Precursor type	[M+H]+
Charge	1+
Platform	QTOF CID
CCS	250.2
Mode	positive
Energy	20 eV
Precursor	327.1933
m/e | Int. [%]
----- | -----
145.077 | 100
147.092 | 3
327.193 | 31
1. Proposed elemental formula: C17H22N6O
2. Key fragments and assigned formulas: 145.077 C9H9N2+
3. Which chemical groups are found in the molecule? methoxy; tertiary amine; benzene ring; pyrrolidine; imidazole
4. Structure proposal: COC1CN(Cc2ccc3c(c2)ncn3C)CC1c1cn(C)nn1
